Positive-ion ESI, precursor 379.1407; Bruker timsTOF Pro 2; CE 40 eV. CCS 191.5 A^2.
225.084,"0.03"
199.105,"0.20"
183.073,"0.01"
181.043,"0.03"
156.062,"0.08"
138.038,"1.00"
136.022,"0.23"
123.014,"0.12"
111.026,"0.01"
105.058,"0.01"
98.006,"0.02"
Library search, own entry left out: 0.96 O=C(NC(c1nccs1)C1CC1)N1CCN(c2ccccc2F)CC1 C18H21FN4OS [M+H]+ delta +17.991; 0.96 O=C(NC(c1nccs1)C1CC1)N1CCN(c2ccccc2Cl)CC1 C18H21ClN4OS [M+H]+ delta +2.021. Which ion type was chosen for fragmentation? [M+H]+. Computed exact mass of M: 378.1326. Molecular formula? C18H20F2N4OS. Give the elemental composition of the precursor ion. C18H21F2N4OS+. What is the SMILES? O=C(NC(c1nccs1)C1CC1)N1CCN(c2cc(F)ccc2F)CC1.
